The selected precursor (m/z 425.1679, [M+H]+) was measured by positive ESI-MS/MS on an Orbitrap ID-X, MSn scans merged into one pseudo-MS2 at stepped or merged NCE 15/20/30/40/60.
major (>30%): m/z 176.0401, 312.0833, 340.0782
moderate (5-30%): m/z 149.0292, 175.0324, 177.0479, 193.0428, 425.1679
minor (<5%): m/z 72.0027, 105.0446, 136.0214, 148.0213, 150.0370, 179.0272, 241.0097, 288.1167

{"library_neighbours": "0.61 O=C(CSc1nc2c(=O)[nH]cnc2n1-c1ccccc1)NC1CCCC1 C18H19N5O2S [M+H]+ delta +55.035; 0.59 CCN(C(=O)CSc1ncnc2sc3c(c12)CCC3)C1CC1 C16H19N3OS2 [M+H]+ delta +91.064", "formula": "C19H28N4O3S2", "precursor_ion": "C19H29N4O3S2+", "smiles": "CCCN(C)S(=O)(=O)c1cc(-c2nc(C)cs2)n(CC(=O)N2CCCCC2)c1", "name": "N-METHYL-5-(4-METHYL-1,3-THIAZOL-2-YL)-1-[2-OXO-2-(PIPERIDIN-1-YL)ETHYL]-N-PROPYL-1H-PYRROLE-3-SULFONAMIDE"}
